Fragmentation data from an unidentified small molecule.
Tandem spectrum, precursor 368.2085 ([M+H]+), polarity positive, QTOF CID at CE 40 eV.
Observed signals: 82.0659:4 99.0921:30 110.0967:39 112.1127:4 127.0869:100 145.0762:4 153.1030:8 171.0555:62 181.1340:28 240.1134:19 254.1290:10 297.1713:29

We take [M+H]+, so the intact neutral weighs 368.2085 - 1.0073 = 367.2012 Da.
Candidates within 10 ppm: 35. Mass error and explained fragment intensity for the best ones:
C12H27ClFN9O +0.3 ppm, 78%
C20H25N5O2 +1.1 ppm, 100%
C12H29N7O4S +2.9 ppm, 81%
C18H30N3O3P -3.4 ppm, 73%
C13H30N5O5P +7.5 ppm, 81%
Best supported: C20H25N5O2, mass error +1.1 ppm, RDBE 11.
Reading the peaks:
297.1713 C17H21N4O+, loss of C3H5NO
254.1290 C15H16N3O+, loss of C5H10N2O
240.1134 C14H14N3O+, loss of C6H12N2O
181.1340 C10H17N2O+, loss of C10H9N3O
171.0555 C10H7N2O+, loss of C10H19N3O
153.1030 C8H13N2O+, loss of C12H13N3O
127.0869 C6H11N2O+, loss of C14H15N3O
110.0967 C7H12N+, loss of C13H14N4O2
99.0921 C5H11N2+, loss of C15H15N3O2
Cleaved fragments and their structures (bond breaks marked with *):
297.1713 *CC(*)N1CCC(NC(=O)c2ccnn2-c2ccccc2)CC1
254.1290 *CCC(CC*)NC(=O)c1ccnn1-c1ccccc1
181.1340 *C1CCN(C2CCN(C)C2=O)CC1
171.0555 *C(=O)c1ccnn1-c1ccccc1
Match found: C20H25N5O2 / CN1CCC(N2CCC(NC(=O)c3ccnn3-c3ccccc3)CC2)C1=O
